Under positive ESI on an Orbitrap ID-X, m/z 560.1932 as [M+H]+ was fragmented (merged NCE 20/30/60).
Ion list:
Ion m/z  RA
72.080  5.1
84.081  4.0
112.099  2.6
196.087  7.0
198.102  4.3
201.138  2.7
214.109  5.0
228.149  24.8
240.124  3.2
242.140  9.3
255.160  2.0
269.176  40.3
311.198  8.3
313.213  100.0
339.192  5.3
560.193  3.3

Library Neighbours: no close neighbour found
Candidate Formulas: C20H38Cl2F3N3O5S (-0.4 ppm), C26H31Cl2N7O3 (-1.1 ppm), C28H34Cl2F3NO3 (-1.5 ppm), C23H39ClFNO7S2 (+3.3 ppm), C23H36F3NO7S2 (-4.7 ppm); 260 CHNOPSFCl formulas within 5 ppm
Formula: C26H31Cl2N7O3
Fragments: 339.192 C18H23N6O+; 313.213 C17H25N6+; 311.198 C17H23N6+; 242.140 C13H16N5+; 214.109 C11H12N5+; 196.087 C12H10N3+; 84.081 C5H10N+; 72.080 C4H10N+
Smiles: CCN1CCN(c2ccc(Nc3cc(N(C)C(=O)Nc4c(Cl)c(OC)cc(OC)c4Cl)ncn3)cc2)CC1
Name: Infigratinib
